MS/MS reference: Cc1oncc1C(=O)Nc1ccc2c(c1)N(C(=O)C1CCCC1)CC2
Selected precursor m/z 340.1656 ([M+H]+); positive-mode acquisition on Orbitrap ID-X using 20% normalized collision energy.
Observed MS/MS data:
69.0696	4
135.0915	3
210.1601	8
231.1493	11
244.1081	56
340.1653	100
